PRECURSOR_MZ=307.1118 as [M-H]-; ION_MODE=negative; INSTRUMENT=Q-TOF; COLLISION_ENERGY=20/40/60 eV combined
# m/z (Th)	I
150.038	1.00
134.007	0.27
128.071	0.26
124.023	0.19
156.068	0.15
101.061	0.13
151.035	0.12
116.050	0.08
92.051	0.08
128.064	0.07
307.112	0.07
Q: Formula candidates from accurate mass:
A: C15H20N2O3S (-1.3 ppm), C8H17FN8O2S (+3.7 ppm), C7H19ClF2N6O3 (+5.0 ppm), C13H19F3N2OS (+6.7 ppm); 42 CHNOPSFCl formulas within 10 ppm
Q: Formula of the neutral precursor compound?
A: C15H20N2O3S
Q: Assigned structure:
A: N1(C(=O)CNC(CCC)C(=O)O)CCSc2ccccc21
